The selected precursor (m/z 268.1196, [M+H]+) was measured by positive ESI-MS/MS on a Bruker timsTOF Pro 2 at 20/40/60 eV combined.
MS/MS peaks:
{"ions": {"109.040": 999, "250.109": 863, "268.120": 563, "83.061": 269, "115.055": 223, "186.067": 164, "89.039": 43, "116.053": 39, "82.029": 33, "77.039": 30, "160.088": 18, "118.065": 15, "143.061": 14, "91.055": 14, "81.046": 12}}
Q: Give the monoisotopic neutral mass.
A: 267.1120
Q: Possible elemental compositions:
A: C14H13N5O (+1.2 ppm), C10H18FNO6 (+1.9 ppm), C14H21NS2 (+2.9 ppm), C12H18N3O2P (-5.0 ppm), C8H18ClN5O3 (+9.4 ppm); 16 CHNOPSFCl formulas within 10 ppm
Q: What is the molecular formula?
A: C14H13N5O
Q: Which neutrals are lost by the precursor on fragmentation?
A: H2O (water) to 250.109
Q: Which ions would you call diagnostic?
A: 77.039 = phenyl
Q: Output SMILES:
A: Cn1cc(C(=O)Nc2cc(-c3ccccc3)n[nH]2)cn1
